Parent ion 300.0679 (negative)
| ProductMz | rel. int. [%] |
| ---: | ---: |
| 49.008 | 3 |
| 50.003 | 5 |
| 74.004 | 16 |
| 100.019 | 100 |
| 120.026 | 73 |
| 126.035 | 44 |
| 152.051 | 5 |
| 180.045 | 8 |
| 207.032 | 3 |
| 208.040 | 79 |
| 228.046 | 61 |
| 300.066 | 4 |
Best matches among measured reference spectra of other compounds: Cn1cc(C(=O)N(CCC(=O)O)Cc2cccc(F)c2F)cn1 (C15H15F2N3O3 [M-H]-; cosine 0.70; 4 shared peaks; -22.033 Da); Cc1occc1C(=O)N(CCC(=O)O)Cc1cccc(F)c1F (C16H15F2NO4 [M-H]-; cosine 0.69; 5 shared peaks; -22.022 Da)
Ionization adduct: [M-H]-
Give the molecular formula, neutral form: C16H12FNO4
Functional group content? carboxylic acid, nitrile, benzene ring, aryl fluoride
Q: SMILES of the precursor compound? CC(Oc1ccc(Oc2ccc(C#N)cc2F)cc1)C(=O)O
Title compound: Cyhalofop
Instrument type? Orbitrap ID-X, MSn scans merged into one pseudo-MS2
CE: merged NCE 15/20/40/60
